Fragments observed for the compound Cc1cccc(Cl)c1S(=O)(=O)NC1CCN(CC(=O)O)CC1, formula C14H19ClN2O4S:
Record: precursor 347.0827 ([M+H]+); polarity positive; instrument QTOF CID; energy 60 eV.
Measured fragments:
strong (>30%): 96.082 [C6H10N+] 111.092 [C6H11N2+] 125.016
medium (5-30%): 82.066 [C5H8N+] 83.074 [C5H9N+] 84.080 [C5H10N+] 86.061 [C4H8NO+] 88.041 [C3H6NO2+] 94.069 97.078 [C5H9N2+] 98.999 102.057 [C4H8NO2+] 114.055 [C5H8NO2+] 118.068 142.085 [C7H12NO2+] 158.097
